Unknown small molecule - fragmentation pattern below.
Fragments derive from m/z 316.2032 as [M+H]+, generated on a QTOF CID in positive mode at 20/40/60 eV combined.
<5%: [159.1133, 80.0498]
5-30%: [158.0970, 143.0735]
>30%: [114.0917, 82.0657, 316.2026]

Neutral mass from [M+H]+: 316.2032 - 1.0073 = 315.1959 Da.
Searched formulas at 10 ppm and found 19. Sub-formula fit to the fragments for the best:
C15H26FN3O3 +0.3 ppm, 94%
C18H25N3O2 +4.0 ppm, 100%
C11H22FN9O +8.8 ppm, 96%
Consensus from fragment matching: C18H25N3O2 (+4.0 ppm error, RDBE 8).
Subformula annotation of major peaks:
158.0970 C11H12N+, loss of C7H14N2O2
143.0735 C10H9N+, loss of C8H17N2O2
114.0917 C6H12NO+, loss of C12H14N2O
82.0657 C5H8N+, loss of C13H18N2O2
Here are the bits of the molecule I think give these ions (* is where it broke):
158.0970 *CCc1c[nH]c2cccc(C)c12
143.0735 *Cc1c[nH]c2cccc(C)c12
114.0917 *C1CC(OC)CN1C
82.0657 *C1CC(*)N(C)C1
Record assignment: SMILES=COC1CC(C(=O)NCCc2c[nH]c3cccc(C)c23)N(C)C1; formula=C18H25N3O2
